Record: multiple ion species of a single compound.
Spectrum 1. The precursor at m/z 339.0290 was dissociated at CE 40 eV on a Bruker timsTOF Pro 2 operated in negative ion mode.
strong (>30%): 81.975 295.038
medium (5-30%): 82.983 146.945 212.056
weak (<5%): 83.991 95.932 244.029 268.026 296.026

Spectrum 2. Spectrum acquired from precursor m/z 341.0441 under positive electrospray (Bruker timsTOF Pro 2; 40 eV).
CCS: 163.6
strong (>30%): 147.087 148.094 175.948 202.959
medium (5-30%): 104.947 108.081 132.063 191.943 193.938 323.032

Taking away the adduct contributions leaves 340.0363 from 339.0290 as [M-H]-, 340.0368 from 341.0441 as [M+H]+.
1. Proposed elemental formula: C11H14F2N2O4S2
2. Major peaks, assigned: from the [M+H]+ precursor, 323.032 C11H13F2N2O3S2+, 191.943 C4H2NO4S2+, 148.094 C7H12F2N+, 132.063 C6H8F2N+, 108.081 C7H10N+
3. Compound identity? 4-[(4,4-difluoro-3,5-dimethylpiperidin-1-yl)sulfonyl]-1,2-thiazole-3-carboxylic acid
4. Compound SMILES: CC1CN(S(=O)(=O)c2csnc2C(=O)O)CC(C)C1(F)F
